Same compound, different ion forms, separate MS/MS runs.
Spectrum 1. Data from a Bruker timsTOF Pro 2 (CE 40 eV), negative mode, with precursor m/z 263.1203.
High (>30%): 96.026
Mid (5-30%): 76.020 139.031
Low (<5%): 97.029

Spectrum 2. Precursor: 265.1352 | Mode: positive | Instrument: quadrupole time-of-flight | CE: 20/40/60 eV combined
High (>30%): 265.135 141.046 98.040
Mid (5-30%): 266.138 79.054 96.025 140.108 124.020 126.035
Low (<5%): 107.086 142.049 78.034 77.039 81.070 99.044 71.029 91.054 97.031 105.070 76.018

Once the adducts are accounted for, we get 264.1276 from 263.1203 as [M-H]-, 264.1279 from 265.1352 as [M+H]+.
Molecular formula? C14H17FN2O2
Assigned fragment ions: from the [M+H]+ precursor, 141.046 C6H6FN2O+; 140.108 C8H14NO+; 98.040 C5H5FN+; 96.025 C5H3FN+; 79.054 C6H7+
Canonical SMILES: O=C(NC1C2CCC(C2)C1CO)c1cncc(F)c1
